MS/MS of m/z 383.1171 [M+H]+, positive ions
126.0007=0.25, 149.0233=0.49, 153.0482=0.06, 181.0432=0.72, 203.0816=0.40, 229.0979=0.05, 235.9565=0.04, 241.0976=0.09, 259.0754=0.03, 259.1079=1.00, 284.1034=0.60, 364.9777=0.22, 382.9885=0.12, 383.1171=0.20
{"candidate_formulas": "C19H18N4O3S (-0.4 ppm), C10H20FN8O3PS (-0.7 ppm), C12H18N10OS2 (-2.2 ppm); 70 CHNOPSFCl formulas within 5 ppm", "formula": "C19H18N4O3S", "fragments": "284.1034 C15H14N3O3+; 241.0976 C14H13N2O2+; 229.0979 C13H13N2O2+; 203.0816 C11H11N2O2+; 181.0432 C8H9N2OS+; 153.0482 C7H9N2S+; 126.0007 C5H4NOS+", "instrument": "Orbitrap ID-X", "collision_energy": "30% (normalized)"}
